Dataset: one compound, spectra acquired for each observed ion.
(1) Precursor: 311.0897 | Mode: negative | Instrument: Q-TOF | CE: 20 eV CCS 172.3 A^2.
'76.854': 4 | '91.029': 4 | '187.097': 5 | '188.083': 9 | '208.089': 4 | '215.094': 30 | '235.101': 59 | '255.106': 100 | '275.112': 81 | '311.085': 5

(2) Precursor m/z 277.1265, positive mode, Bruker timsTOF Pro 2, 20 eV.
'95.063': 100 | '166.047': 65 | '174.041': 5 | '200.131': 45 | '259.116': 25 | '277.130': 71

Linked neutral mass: 276.1203 from 311.0897 as [M+Cl]-, 276.1192 from 277.1265 as [M+H]+
Predicted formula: C11H15F3N4O
Major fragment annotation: from the [M+H]+ precursor, 259.116 C11H14F3N4+; 166.047 C6H7F3NO+
Molecular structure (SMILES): Cn1nccc1CNC(=O)C1CNCC1C(F)(F)F
